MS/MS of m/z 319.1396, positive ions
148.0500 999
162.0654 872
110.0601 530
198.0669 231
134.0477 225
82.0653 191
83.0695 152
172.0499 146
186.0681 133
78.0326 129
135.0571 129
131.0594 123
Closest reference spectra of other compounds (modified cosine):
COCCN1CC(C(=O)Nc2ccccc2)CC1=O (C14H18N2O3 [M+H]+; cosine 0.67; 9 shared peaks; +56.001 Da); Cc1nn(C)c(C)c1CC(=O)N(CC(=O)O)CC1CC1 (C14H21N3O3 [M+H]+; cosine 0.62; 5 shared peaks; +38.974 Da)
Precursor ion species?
[M+H]+
Possible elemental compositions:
C13H26ClF2O2P (-1.2 ppm), C15H18N4O4 (-1.5 ppm), C14H22O8 (+2.7 ppm); 43 CHNOPSFCl formulas within 10 ppm
Molecular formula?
C15H18N4O4
Assign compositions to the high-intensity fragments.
198.0669 C11H8N3O+, 186.0681 C10H8N3O+, 172.0499 C9H6N3O+, 162.0654 C8H8N3O+, 148.0500 C7H6N3O+, 134.0477 C7H6N2O+, 110.0601 C6H8NO+, 82.0653 C5H8N+
SMILES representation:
COCCN1CC(C(=O)Nc2ccc3[nH]c(=O)[nH]c3c2)CC1=O
MS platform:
Bruker timsTOF Pro 2
Energy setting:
60 eV
Collision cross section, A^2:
181.1
